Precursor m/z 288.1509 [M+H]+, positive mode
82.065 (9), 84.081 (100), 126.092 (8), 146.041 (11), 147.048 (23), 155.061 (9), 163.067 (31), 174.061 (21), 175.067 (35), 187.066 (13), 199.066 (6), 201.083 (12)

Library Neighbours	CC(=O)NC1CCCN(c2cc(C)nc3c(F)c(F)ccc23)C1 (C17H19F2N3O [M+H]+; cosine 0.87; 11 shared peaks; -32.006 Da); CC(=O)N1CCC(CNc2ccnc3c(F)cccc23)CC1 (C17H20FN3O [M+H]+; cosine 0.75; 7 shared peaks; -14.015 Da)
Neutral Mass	287.1434
Formula	C16H18FN3O
Fragments	201.083 C12H10FN2+; 187.066 C11H8FN2+; 175.067 C10H8FN2+; 174.061 C10H7FN2+; 163.067 C9H8FN2+; 147.048 C9H6FN+; 146.041 C9H5FN+; 84.081 C5H10N+
Smiles	CC(=O)NC1CCCN(c2ccnc3cc(F)ccc23)C1
Instrument	Bruker timsTOF Pro 2
Collision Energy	60 eV
Ccs	163.6
